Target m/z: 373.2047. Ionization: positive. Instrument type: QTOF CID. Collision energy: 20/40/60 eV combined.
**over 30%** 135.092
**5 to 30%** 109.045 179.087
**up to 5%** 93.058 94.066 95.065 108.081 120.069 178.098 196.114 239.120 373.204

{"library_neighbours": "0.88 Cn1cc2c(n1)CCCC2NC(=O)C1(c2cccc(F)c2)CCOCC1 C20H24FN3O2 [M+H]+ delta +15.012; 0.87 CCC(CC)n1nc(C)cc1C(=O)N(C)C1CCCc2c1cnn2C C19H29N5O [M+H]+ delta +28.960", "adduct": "[M+H]+", "neutral_mass": "372.1962", "candidate_formulas": "C12H24N10O4 (-2.1 ppm), C14H33ClN4O3S (+3.3 ppm), C20H25FN4O2 (+3.4 ppm), C18H35Cl2FO2 (-6.4 ppm); 61 CHNOPSFCl formulas within 10 ppm", "formula": "C20H25FN4O2", "fragments": "179.087 C11H12FO+, 135.092 C8H11N2+, 109.045 C7H6F+", "diagnostic_ions": "109.045 = fluorobenzyl", "smiles": "Cn1ncc2c1CCCC2NC(=O)NC(c1ccc(F)cc1)C1CCCO1", "name": "1-[(4-fluorophenyl)(oxolan-2-yl)methyl]-3-(1-methyl-4,5,6,7-tetrahydro-1H-indazol-4-yl)urea"}
